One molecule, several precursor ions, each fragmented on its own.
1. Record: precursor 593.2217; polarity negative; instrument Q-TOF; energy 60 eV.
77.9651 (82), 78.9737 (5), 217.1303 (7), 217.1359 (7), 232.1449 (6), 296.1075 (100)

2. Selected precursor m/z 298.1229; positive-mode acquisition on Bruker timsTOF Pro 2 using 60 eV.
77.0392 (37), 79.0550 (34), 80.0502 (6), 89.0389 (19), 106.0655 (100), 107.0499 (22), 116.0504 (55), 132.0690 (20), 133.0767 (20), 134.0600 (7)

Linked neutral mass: 297.1145 from 593.2217 as [2M-H]-, 297.1156 from 298.1229 as [M+H]+
{"formula": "C13H19N3O3S", "fragments": "from the [M+H]+ precursor, 133.0767 C8H9N2+, 132.0690 C8H8N2+, 116.0504 C8H6N+, 106.0655 C7H8N+, 77.0392 C6H5+", "smiles": "CC(C)(C)C(=O)Nc1ccc2c(c1)N(S(N)(=O)=O)CC2"}
